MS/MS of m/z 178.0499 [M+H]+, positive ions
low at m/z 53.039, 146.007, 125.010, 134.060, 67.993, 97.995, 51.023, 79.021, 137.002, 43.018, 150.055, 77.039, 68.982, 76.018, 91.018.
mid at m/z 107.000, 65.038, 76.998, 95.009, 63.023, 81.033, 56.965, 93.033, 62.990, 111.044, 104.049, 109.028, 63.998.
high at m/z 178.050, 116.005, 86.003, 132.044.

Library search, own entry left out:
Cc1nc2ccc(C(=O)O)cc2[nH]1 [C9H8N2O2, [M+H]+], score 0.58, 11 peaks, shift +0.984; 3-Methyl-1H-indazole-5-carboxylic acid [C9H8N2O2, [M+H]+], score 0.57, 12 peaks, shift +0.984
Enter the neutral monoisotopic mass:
177.0426
Formulas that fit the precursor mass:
C9H7NO3 (+0.2 ppm), C7H9F2NS (+1.4 ppm)
Proposed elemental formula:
C9H7NO3
Major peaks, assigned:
134.060 C8H8NO+; 132.044 C8H6NO+; 104.049 C7H6N+
Any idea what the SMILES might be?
Cc1nc2cc(C(=O)O)ccc2o1
Instrument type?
Orbitrap ID-X, MSn scans merged into one pseudo-MS2
Which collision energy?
NCE 20/40/45/60 merged
